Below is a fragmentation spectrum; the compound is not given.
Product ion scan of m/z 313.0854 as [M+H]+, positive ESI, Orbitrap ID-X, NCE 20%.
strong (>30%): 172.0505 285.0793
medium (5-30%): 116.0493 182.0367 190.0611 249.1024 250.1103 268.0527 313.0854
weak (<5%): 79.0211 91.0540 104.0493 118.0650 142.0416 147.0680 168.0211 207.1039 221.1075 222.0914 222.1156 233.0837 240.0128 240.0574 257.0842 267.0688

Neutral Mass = 312.0778
Fragments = 172.0505 C9H6N3O+, 116.0493 C8H6N+, 104.0493 C7H6N+
Formula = C16H13ClN4O
Groups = amide, benzene ring, aryl chloride
Smiles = Cc1ccc(NC(=O)c2n[nH]nc2-c2ccccc2)cc1Cl
